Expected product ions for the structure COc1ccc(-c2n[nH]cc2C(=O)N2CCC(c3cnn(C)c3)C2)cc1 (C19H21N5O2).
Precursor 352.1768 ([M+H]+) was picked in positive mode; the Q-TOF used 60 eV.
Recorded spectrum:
DOMINANT (over 30%): m/z 146.061, 201.067 [C11H9N2O2+], 174.056, 158.048, 186.043
INTERMEDIATE (5 to 30%): m/z 77.040 [C6H5+], 95.061 [C5H7N2+], 145.066, 130.053 [C8H6N2+], 119.050, 107.050 [C7H7O+], 103.042 [C7H5N+], 160.040, 102.047, 135.092 [C8H11N2+], 91.055 [C7H7+]
